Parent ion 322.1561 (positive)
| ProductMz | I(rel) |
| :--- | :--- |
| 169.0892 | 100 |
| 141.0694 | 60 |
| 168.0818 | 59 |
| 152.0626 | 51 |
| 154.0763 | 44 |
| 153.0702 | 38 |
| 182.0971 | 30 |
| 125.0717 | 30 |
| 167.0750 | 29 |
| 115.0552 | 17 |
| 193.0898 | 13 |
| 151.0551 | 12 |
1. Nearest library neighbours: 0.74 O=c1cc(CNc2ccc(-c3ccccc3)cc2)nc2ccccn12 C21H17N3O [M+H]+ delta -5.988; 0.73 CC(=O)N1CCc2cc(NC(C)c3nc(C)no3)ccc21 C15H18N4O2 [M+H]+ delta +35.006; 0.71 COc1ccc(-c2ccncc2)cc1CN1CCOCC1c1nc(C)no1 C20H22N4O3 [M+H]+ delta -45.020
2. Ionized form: [M+H]+
3. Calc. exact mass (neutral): 321.1477
4. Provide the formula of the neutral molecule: C19H19N3O2
5. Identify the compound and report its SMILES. Cn1c(CNc2ccc(-c3ccccc3)cc2)cc(=O)n(C)c1=O
6. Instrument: Bruker timsTOF Pro 2
7. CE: 60 eV
